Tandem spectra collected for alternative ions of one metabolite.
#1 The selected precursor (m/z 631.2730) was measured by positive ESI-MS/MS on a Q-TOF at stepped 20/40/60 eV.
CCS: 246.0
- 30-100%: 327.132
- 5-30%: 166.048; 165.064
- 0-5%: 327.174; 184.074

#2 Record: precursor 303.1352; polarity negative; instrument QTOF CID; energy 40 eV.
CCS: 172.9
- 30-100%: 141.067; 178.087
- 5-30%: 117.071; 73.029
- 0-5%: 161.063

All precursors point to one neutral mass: 304.1419 from 631.2730 as [2M+Na]+, 304.1425 from 303.1352 as [M-H]-.
FORMULA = C16H20N2O4
FRAGMENTS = from the [2M+Na]+ precursor, 327.132 C16H20N2NaO4+; 166.048 C6H9NNaO3+; 165.064 C6H10N2NaO2+
SMILES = CC(C(=O)O)C(NC(=O)CN1CCCC1=O)c1ccccc1
NAME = 2-methyl-3-[2-(2-oxopyrrolidin-1-yl)acetamido]-3-phenylpropanoic acid
